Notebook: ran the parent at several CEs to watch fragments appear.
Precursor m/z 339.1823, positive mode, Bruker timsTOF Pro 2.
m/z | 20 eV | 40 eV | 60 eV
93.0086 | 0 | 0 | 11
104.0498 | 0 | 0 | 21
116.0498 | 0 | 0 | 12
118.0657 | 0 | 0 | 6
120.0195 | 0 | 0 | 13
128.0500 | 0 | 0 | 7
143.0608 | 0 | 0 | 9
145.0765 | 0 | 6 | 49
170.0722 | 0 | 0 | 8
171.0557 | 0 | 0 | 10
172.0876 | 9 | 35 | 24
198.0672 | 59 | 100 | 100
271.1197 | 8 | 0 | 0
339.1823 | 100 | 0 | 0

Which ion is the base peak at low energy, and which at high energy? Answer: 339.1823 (C19H23N4O2+) and 198.0672 (C11H8N3O+), respectively.
Q: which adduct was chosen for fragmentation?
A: [M+H]+
Q: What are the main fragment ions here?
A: 198.0672 C11H8N3O+, 172.0876 C10H10N3+, 120.0195 C5H2N3O+, 104.0498 C7H6N+
Q: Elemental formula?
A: C19H22N4O2
Q: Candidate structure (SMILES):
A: O=C(Nc1cnc(-c2ccccc2)nc1)NC1CCOC(C2CC2)C1
